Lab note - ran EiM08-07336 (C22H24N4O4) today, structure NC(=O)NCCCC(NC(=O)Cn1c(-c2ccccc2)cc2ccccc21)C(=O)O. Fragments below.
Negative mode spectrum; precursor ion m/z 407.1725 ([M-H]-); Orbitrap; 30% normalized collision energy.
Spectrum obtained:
mz:364.164, intensity:0.31, ann:C21H22N3O3-
mz:320.175, intensity:0.07, ann:C20H22N3O-
mz:206.096, intensity:0.06, ann:C15H12N-
mz:204.080, intensity:0.05, ann:C15H10N-
mz:174.087, intensity:0.34, ann:C6H12N3O3-
mz:131.082, intensity:1.00, ann:C5H11N2O2-
mz:41.998, intensity:0.03, ann:CNO-
